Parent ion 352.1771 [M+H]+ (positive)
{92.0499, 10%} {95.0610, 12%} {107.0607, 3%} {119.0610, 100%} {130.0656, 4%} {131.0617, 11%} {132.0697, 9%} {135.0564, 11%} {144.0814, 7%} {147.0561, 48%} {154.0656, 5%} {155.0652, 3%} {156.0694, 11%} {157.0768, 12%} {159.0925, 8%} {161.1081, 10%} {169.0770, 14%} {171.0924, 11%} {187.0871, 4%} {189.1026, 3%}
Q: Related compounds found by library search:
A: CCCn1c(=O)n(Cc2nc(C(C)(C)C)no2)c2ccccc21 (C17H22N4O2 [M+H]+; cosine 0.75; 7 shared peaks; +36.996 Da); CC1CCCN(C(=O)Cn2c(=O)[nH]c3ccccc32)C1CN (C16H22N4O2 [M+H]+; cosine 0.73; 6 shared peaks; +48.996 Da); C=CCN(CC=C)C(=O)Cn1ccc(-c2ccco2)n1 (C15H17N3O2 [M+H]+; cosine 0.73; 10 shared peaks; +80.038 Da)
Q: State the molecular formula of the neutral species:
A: C19H21N5O2
Q: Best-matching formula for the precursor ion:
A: C19H22N5O2+
Q: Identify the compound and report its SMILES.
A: Cc1cnn(Cc2cc(C(=O)Nc3ccccc3N3CCCC3)no2)c1
Q: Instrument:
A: Bruker timsTOF Pro 2
Q: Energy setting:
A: 60 eV
Q: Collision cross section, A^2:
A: 191.3
